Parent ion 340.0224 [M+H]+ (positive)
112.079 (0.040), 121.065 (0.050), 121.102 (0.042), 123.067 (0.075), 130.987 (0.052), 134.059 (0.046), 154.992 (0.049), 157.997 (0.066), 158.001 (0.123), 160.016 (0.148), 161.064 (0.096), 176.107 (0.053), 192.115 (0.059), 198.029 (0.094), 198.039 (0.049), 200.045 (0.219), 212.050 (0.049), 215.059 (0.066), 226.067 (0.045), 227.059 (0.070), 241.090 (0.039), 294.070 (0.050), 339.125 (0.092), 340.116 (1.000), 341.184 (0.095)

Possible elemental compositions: C9H13ClF3NO5S (-1.1 ppm), C14H6N5O4P (-1.8 ppm), C12H12ClF2NO4S (+2.2 ppm), C10H15Cl2F3NO2P (-5.4 ppm); 114 CHNOPSFCl formulas within 10 ppm. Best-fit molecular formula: C12H12ClF2NO4S. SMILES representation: CC1(NS(=O)(=O)c2cc(Cl)ccc2C(=O)O)CC(F)(F)C1. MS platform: Bruker timsTOF Pro 2. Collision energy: 20/40/60 eV combined. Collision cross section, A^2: 178.1.
